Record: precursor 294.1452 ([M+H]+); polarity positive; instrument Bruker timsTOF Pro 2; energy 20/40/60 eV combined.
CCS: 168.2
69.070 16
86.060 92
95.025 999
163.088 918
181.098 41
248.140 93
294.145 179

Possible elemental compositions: C14H19N3O4 (+1.3 ppm), C9H20ClN7O2 (+4.2 ppm), C8H20N7O3P (+4.8 ppm), C14H20ClN5 (-9.6 ppm); 20 CHNOPSFCl formulas within 10 ppm. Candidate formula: C14H19N3O4. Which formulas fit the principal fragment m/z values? 248.140 C13H18N3O2+, 163.088 C9H11N2O+, 95.025 C4H3N2O+, 86.060 C4H8NO+. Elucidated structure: C1CCCC1n1ccc(C(=O)N2CCOCC2C(=O)O)n1.
